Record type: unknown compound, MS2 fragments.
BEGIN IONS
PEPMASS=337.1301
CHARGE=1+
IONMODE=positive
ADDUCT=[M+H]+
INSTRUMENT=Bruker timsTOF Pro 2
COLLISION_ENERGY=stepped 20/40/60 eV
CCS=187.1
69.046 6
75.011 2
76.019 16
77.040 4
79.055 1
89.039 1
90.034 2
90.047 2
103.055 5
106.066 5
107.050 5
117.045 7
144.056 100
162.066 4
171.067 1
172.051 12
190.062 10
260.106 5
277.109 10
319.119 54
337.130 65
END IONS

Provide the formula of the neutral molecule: C18H16N4O3. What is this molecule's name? 3-{4-[4-(1H-pyrazol-1-yl)pyridine-2-amido]phenyl}propanoic acid. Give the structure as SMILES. O=C(O)CCc1ccc(NC(=O)c2cc(-n3cccn3)ccn2)cc1.
